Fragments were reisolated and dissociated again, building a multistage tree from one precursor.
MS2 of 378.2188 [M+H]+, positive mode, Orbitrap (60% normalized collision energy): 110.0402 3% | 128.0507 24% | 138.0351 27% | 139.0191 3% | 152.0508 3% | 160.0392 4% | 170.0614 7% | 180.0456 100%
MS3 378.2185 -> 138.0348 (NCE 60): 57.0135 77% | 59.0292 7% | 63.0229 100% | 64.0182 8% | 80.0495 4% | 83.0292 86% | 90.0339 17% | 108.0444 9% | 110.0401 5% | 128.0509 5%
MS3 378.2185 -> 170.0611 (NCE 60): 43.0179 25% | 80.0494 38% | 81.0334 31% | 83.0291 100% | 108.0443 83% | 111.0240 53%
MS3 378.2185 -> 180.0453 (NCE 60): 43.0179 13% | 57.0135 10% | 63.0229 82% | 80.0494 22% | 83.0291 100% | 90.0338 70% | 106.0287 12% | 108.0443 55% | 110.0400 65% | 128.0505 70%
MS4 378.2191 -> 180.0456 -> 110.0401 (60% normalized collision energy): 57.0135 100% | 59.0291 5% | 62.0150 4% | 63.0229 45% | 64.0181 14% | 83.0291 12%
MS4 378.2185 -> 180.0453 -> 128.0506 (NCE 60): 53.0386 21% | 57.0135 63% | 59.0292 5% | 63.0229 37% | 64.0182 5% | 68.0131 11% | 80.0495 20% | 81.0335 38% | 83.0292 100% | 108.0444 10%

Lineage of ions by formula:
C20H29FN3O3+ -(C13H24N2O2)-> C7H5FNO+
C20H29FN3O3+ -(C11H22N2O)-> C9H7FNO2+ -(C3H2O2)-> C6H5FN+
C20H29FN3O3+ -(C11H22N2O)-> C9H7FNO2+ -(C3O)-> C6H7FNO+
{"formula": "C20H28FN3O3", "smiles": "CC(=O)Nc1cc(C(=O)N2CCC(CCN3CCOCC3)CC2)ccc1F"}
